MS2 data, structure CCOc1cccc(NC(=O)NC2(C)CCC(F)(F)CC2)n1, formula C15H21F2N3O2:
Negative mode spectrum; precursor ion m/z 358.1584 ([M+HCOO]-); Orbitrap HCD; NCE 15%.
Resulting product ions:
major [> 30 %]: 44.9977	137.0716 [C7H9N2O-]	312.1530 [C15H20F2N3O2-]. minor [≤ 5 %]: 358.1586.
